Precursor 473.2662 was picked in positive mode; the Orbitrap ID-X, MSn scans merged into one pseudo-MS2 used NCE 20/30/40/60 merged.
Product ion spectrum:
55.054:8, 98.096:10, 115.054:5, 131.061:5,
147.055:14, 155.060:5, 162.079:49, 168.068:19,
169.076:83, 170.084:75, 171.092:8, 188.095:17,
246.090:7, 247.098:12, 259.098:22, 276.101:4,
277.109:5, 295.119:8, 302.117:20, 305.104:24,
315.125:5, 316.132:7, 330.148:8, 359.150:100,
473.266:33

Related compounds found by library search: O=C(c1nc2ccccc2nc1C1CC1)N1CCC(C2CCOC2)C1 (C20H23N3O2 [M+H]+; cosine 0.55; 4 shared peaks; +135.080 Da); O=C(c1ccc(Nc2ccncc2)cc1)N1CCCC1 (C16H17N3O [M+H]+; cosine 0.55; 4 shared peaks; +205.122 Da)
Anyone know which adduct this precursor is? [M+H]+
Computed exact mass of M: 472.2587
Neutral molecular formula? C27H32N6O2
Write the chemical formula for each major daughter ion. 359.150 C21H19N4O2+, 305.104 C17H13N4O2+, 170.084 C11H10N2+, 169.076 C11H9N2+, 162.079 C9H10N2O+
From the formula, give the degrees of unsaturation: 15
Connectivity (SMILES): COc1cc(C(=O)N2CC(N)CCC2C)cc2nc(-c3cc4cccnc4n3CC3CC3)n(C)c12
